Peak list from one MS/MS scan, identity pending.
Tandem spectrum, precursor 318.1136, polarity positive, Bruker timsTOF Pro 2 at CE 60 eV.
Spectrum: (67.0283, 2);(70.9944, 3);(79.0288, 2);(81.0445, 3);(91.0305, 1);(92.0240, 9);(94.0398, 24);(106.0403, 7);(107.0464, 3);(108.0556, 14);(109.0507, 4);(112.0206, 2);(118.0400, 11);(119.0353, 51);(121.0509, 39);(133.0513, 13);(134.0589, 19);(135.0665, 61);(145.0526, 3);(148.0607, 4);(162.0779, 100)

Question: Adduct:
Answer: [M+H]+
Question: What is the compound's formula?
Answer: C13H15N7OS
Question: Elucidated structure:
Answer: C(=O)(CN(C)c1ncnc2nc[nH]c12)NCc1csc(C)n1
